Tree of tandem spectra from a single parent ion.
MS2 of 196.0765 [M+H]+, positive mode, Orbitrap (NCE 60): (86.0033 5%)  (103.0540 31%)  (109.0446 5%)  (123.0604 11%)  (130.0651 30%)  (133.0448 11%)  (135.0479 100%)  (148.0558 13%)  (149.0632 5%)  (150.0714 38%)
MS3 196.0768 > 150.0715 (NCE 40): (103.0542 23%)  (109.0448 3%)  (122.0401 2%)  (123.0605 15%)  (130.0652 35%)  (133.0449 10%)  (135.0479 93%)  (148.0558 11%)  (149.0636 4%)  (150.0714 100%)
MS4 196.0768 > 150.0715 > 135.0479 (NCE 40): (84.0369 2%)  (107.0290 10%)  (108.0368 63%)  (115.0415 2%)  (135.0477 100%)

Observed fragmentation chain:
C10H11FNO2+ -(CH2O2)-> C9H9FN+ -(CH3)-> C8H6FN+
What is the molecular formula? C10H10FNO2. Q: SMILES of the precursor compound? C1c2cc(F)ccc2NCC1C(=O)O.
